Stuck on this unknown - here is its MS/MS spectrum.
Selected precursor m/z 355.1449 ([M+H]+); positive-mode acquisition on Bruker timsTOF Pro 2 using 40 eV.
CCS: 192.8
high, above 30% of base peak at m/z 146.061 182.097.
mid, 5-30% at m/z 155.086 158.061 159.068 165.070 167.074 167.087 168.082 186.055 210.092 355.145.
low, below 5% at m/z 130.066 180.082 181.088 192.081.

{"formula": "C23H18N2O2", "smiles": "O=C(Cn1ccc(=O)c2ccccc21)Nc1ccc(-c2ccccc2)cc1"}
